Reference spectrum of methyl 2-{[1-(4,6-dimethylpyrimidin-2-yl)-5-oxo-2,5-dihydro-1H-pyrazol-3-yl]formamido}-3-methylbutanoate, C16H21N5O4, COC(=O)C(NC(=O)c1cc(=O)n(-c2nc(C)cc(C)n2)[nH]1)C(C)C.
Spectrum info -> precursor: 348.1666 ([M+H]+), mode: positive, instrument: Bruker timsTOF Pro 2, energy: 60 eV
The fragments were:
[79.055:26  81.045:29  95.061:67[C5H7N2+]  106.066:23  107.061:180[C6H7N2+]  123.080:51  134.072:999[C7H8N3+]  161.083:260[C8H9N4+]  189.078:249[C9H9N4O+]]
CCS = 188.4
